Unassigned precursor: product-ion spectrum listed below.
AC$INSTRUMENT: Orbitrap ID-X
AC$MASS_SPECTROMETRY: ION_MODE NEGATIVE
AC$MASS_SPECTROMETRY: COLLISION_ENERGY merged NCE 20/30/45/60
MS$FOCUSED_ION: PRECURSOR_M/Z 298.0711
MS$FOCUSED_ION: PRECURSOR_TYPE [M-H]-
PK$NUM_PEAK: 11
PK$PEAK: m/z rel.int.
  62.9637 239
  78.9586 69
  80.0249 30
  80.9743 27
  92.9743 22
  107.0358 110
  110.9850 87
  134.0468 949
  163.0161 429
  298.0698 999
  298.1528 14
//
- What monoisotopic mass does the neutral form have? 299.0783
- Best-fit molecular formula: C10H14N5O4P
- RDBE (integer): 7
- Class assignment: Organoheterocyclic compounds > Imidazopyrimidines > Purines and purine derivatives
- What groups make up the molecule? aniline nitrogen; imidazole; pyrimidine
- Proposed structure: C(OC1(Cn2cnc3cnc(N)nc32)CC1)P(=O)(O)O
- Any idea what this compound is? Besifovir
